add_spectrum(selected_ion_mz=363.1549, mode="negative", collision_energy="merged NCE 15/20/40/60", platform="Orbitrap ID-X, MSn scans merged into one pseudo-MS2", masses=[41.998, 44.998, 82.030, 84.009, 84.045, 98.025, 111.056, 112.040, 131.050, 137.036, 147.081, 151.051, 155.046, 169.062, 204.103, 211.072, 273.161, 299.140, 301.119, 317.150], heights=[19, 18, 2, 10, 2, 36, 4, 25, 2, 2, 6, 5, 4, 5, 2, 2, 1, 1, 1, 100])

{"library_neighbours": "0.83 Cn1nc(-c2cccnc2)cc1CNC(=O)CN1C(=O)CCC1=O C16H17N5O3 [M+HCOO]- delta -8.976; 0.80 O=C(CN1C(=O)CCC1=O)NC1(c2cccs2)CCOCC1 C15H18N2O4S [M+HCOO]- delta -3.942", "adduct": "[M+HCOO]-", "formula": "C17H22N2O4", "smiles": "CC(O)(CCc1ccccc1)CNC(=O)CN1C(=O)CCC1=O"}
